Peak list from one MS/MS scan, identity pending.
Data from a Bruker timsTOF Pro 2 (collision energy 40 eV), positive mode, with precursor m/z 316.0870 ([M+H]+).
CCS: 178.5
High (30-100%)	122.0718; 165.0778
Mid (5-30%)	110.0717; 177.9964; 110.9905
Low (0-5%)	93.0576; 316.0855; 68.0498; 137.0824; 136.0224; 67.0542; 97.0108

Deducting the [M+H]+ adduct from the precursor gives 316.0870 - 1.0073 = 315.0797 Da.
Elemental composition C14H13N5O2S (+2.3 ppm, RDBE 11), picked from 60 formulas within 10 ppm.
Formulas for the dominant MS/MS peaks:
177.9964 C8H4NO2S+, loss of C6H10N4
165.0778 C7H9N4O+, loss of C7H5NOS
122.0718 C6H8N3+, loss of C8H6N2O2S
110.0717 C5H8N3+, loss of C9H6N2O2S
Pieces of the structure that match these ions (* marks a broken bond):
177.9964 *C(=O)c1cc(-c2cccs2)on1
165.0778 *C(=O)NCc1nnc2n1CCC2
122.0718 *Cc1nnc2n1CCC2
110.0717 *c1nnc2n1CCC2
Our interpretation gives N-({5H,6H,7H-pyrrolo[2,1-c][1,2,4]triazol-3-yl}methyl)-5-(thiophen-2-yl)-1,2-oxazole-3-carboxamide (C14H13N5O2S): O=C(NCc1nnc2n1CCC2)c1cc(-c2cccs2)on1
